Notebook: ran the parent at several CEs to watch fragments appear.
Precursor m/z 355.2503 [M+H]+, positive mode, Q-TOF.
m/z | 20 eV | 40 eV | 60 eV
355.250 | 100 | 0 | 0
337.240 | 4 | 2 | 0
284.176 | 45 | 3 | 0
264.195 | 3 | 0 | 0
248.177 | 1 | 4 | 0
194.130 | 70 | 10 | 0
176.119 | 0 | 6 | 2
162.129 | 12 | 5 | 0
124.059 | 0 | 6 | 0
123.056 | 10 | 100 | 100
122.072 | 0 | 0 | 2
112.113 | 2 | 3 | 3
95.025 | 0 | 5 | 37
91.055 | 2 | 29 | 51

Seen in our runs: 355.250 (C21H31N4O+) tops the low-energy scan, 123.056 (C6H7N2O+) tops the high-energy scan.
{"formula": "C21H30N4O", "name": "1-benzyl-4-(1-ethyl-1H-imidazole-4-carbonyl)-2,2,5,5-tetramethylpiperazine", "smiles": "CCn1cnc(C(=O)N2CC(C)(C)N(Cc3ccccc3)CC2(C)C)c1"}
